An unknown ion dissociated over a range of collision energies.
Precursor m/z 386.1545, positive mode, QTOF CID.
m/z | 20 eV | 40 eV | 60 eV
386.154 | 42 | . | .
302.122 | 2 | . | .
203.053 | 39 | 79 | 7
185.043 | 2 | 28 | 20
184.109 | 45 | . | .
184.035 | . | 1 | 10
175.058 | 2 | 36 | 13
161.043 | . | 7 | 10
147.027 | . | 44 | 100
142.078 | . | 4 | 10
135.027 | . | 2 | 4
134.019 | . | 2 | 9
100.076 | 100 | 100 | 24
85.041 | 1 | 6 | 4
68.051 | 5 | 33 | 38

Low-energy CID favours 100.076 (C5H10NO+), whereas high-energy CID favours 147.027 (C9H7S+).
1. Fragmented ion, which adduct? [M+H]+
2. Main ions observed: 203.053 C12H11OS+; 185.043 C12H9S+; 184.109 C8H14N3O2+; 184.035 C12H8S+; 175.058 C11H11S+; 161.043 C10H9S+; 147.027 C9H7S+; 100.076 C5H10NO+
3. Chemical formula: C20H23N3O3S
4. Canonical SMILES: C1(c2nnc(C)o2)CC(OC)CN1C(=O)CCCc1csc2ccccc12
5. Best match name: 4-(1-benzothiophen-3-yl)-1-[(2R,4R)-4-methoxy-2-(5-methyl-1,3,4-oxadiazol-2-yl)pyrrolidin-1-yl]butan-1-one
